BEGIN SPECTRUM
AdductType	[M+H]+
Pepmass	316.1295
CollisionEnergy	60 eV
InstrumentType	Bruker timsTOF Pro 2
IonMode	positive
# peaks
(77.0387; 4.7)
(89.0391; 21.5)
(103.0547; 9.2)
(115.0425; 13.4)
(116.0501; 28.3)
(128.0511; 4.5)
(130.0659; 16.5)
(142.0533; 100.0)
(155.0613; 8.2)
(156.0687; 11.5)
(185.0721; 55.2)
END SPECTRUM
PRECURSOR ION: C16H18N3O4+
FRAGMENTS: 185.0721 C11H9N2O+, 156.0687 C10H8N2+, 142.0533 C9H6N2+
DIAGNOSTIC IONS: 77.0387 = phenyl
FORMULA: C16H17N3O4
SMILES: Cc1cc(C(=O)N2CCOC(C(=O)O)C2)nn1-c1ccccc1
